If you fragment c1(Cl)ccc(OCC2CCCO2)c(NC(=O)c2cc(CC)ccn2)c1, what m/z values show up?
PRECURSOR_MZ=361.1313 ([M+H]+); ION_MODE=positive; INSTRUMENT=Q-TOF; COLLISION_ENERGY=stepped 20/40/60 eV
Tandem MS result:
67.0551[3] 77.0395[12] 79.0552[11] 85.0658[20]
106.0658[83] 124.0765[3] 134.0606[9] 244.0408[6]
259.0643[37] 277.0747[26] 343.1212[8] 361.1321[100]
CCS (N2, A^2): 181.2
